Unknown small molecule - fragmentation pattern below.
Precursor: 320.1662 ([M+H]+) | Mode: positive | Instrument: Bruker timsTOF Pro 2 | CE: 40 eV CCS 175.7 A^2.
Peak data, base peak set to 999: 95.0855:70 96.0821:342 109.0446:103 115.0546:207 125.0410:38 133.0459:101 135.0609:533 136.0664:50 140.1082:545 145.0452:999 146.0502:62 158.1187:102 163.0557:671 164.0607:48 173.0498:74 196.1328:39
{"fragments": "163.0557 C10H8FO+; 158.1187 C8H16NO2+; 145.0452 C10H6F+; 140.1082 C8H14NO+; 135.0609 C9H8F+; 115.0546 C9H7+; 109.0446 C7H6F+; 96.0821 C6H10N+", "formula": "C18H22FNO3", "smiles": "O=C(O)CCC1CCCN(C(=O)C2CC2c2cccc(F)c2)C1"}
